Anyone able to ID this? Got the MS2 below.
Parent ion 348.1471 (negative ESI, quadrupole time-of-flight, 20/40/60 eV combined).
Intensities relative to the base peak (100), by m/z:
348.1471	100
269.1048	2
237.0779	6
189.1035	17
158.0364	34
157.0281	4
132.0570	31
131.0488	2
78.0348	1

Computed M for [M-H]-: 348.1471 + 1.0073 = 349.1544
Of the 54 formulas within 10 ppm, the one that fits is C19H19N5O2 (+1.4 ppm, RDBE 13).
The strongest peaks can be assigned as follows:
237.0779 C13H9N4O-, loss of C6H9NO
189.1035 C11H13N2O-, loss of C8H5N3O
158.0364 C8H4N3O-, loss of C11H14N2O
132.0570 C7H6N3-, loss of C12H12N2O2
Each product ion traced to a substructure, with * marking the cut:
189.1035 *C1CCCCN1C(=O)c1cccnc1
158.0364 *C(=O)Nc1cccc2cn[nH]c12
132.0570 *Nc1cccc2cn[nH]c12
Identified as O=C(Nc1cccc2cn[nH]c12)C1CCCCN1C(=O)c1cccnc1 (molecular formula C19H19N5O2).
